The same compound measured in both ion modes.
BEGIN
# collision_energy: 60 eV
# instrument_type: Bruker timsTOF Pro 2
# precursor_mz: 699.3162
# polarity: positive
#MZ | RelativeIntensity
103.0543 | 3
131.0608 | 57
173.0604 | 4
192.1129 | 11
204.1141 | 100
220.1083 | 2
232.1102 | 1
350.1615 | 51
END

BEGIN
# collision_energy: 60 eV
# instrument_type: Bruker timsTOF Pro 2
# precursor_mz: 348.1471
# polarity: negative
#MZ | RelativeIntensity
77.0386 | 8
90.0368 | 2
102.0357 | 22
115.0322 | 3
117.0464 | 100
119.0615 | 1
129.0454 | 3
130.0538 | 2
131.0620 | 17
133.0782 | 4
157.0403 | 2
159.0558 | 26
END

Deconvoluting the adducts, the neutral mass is 349.1545 from 699.3162 as [2M+H]+, 349.1544 from 348.1471 as [M-H]-.
What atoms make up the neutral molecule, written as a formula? C19H19N5O2
Which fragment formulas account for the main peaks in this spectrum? from the [M-H]- precursor, 159.0558 C9H7N2O-; 131.0620 C8H7N2-; 117.0464 C7H5N2-; 102.0357 C7H4N-; 77.0386 C6H5-
Common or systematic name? 2-(1H-indazol-1-yl)-N-[3-(2-oxo-1,3-diazinan-1-yl)phenyl]acetamide
Annotated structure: O=C(Cn1ncc2ccccc21)Nc1cccc(N2CCCNC2=O)c1
